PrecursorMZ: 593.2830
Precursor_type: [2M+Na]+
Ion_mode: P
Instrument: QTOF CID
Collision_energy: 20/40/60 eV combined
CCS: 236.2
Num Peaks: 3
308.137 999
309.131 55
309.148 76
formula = C16H19N3O2
